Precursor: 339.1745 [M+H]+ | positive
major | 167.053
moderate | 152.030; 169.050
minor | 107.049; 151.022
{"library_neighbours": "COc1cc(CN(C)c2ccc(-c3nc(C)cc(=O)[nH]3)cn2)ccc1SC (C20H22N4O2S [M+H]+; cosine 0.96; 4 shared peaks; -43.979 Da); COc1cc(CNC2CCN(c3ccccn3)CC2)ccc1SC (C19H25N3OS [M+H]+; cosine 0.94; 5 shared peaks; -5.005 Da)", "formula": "C17H26N2O3S", "fragments": "167.053 C9H11OS+; 152.030 C8H8OS+; 151.022 C8H7OS+", "smiles": "COc1cc(CN(C)C(=O)NCCC2CCCO2)ccc1SC", "instrument": "Bruker timsTOF Pro 2", "collision_energy": "40 eV", "ccs": "181.5"}
